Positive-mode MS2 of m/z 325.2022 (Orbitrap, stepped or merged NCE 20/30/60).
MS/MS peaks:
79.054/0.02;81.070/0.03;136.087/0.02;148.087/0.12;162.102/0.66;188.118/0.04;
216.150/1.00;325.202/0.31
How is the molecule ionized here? [M+H]+
What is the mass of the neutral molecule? 324.1950
Precursor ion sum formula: C19H25N4O+
Formula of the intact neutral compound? C19H24N4O
Unsaturation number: 10
What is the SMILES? Cc1cccc(OCC2CCCN(c3cc(C4CC4)ncn3)C2)n1
